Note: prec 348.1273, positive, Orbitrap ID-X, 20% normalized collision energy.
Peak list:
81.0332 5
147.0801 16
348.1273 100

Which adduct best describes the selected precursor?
[M+H]+
Anyone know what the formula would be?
C19H17N5S
Which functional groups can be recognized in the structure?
pyridine; piperidine; thiazole
SMILES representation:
c1cnc2nc(C3CCN(c4nc5cnccc5s4)CC3)ccc2c1
